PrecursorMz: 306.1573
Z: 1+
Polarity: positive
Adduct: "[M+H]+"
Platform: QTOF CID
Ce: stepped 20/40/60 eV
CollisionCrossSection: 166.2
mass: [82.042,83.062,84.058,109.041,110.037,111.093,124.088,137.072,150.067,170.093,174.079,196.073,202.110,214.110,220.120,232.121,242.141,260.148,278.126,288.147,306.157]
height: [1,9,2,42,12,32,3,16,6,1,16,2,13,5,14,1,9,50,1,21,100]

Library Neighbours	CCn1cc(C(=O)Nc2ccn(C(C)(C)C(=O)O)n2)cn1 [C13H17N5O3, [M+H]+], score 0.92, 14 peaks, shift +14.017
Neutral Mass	305.1488
Formula	C14H19N5O3
Fragments	288.147 C14H18N5O2+, 111.093 C6H11N2+, 109.041 C5H5N2O+
Smiles	CCn1nc(C)cc1C(=O)Nc1ccn(C(C)(C)C(=O)O)n1
